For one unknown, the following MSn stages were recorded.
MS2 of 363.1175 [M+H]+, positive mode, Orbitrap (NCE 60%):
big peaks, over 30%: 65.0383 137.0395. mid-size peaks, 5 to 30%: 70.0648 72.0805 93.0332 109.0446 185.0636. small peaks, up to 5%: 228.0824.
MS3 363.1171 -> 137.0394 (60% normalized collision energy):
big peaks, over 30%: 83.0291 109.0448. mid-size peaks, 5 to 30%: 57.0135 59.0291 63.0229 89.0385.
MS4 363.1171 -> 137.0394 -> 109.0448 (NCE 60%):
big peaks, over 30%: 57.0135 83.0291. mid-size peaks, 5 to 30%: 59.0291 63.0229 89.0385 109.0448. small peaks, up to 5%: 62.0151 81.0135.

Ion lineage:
C18H20FN2O3S+ -(C10H14N2O2S)-> C8H6FO+ -(CO)-> C7H6F+
1. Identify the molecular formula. C18H19FN2O3S
2. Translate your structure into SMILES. Cc1cc(C(=O)Nc2ccc(S(=O)(=O)N3CCCC3)cc2)ccc1F
